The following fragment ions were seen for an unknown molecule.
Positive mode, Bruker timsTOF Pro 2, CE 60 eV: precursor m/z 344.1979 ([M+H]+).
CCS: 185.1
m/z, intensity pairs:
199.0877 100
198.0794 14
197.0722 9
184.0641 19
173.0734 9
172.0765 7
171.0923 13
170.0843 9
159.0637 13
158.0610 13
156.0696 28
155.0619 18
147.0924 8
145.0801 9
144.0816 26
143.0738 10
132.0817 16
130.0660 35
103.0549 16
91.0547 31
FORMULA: C19H25N3O3
GROUPS: amide; methoxy; benzene ring; pyrrolidine; pyrazole
SMILES: COCC1CC(OC)CN1C(=O)c1cnn(-c2ccccc2C)c1C
